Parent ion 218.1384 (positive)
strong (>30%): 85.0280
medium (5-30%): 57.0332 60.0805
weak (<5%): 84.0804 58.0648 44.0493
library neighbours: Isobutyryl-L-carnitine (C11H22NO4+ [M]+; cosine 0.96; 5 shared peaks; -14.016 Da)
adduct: [M]+
formula: C10H20NO4+
fragments: 85.0280 C4H5O2+; 60.0805 C3H10N+; 57.0332 C3H5O+
diagnostic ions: 85.0280 = acylcarnitine marker; 60.0805 = protonated trimethylamine; 58.0648 = dimethyliminium
np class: Fatty acids; Fatty esters
smiles: CCC(=O)OC(CC(=O)O)C[N+](C)(C)C
name: Propionyl-L-Carnitine
reported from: Homo sapiens
instrument: Orbitrap ID-X
collision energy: NCE 60%
